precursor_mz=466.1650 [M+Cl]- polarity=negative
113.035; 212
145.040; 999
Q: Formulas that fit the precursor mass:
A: C24H25N5O3 (-0.3 ppm), C23H33Cl2F2N (-0.5 ppm), C17H35Cl2N3O5 (+0.5 ppm), C21H29ClF3N3O (+1.1 ppm), C10H27F5N9O2P (+2.4 ppm); 58 CHNOPSFCl formulas within 5 ppm
Q: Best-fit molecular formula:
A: C24H25N5O3
Q: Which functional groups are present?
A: amide; benzene ring; indole; pyrimidine
Q: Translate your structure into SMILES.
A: CC(NC(=O)C(C)n1cnc2ccccc2c1=O)C(=O)NCCc1c[nH]c2ccccc12
Q: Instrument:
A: Orbitrap ID-X
Q: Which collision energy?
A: NCE 60
